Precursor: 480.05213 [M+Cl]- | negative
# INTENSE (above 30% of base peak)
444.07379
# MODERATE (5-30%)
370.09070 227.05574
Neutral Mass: 445.0820
Candidate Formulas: C18H17F2NO10 (+1.5 ppm), C20H14F3N5O2S (+1.6 ppm), C13H27Cl2FNO8P (-1.8 ppm), C14H19N7O6S2 (-2.5 ppm), C11H21Cl2N9O4S (+2.9 ppm); 152 CHNOPSFCl formulas within 5 ppm
Formula: C20H14F3N5O2S
Neutral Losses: ClH (hydrogen chloride) to 444.07379
Smiles: O=C(CSc1nc2[nH]ncc2c(=O)n1-c1ccccc1)Nc1cccc(C(F)(F)F)c1
Instrument: Orbitrap ID-X
Collision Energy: 20% (normalized)
